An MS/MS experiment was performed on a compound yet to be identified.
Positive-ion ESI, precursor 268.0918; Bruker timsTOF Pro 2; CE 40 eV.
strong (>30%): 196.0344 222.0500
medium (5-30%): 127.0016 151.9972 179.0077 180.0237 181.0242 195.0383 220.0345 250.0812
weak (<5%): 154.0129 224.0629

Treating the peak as [M+H]+ leaves a neutral of 268.0918 - 1.0073 = 267.0845 Da.
23 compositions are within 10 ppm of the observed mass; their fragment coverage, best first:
C12H14FN3OS +1.4 ppm, 98%
C7H17N5O2S2 +8.1 ppm, 89%
C9H12F3N3O3 +5.4 ppm, 86%
C6H13F4N3O4 +1.1 ppm, 85%
On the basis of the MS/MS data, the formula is C12H14FN3OS (+1.4 ppm; 7 rings and double bonds).
Subformula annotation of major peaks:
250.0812 C12H13FN3S+, loss of water (H2O)
222.0500 C10H9FN3S+, loss of C2H6O
220.0345 C10H7FN3S+, loss of C2H8O
196.0344 C8H7FN3S+, loss of C4H8O
181.0242 C8H6FN2S+, loss of C4H9NO
179.0077 C8H4FN2S+, loss of C4H11NO
Substructure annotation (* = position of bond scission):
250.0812 *CCN(CC)c1ncc(F)c(-c2ccsc2)n1
222.0500 *N(CC)c1ncc(F)c(-c2ccsc2)n1
220.0345 *N(CC)c1ncc(F)c(-c2ccsc2)n1
196.0344 *N(*)c1ncc(F)c(-c2ccsc2)n1
Thus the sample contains 2-{ethyl[5-fluoro-4-(thiophen-3-yl)pyrimidin-2-yl]amino}ethan-1-ol (C12H14FN3OS), drawn as C(O)CN(CC)c1ncc(F)c(-c2ccsc2)n1.
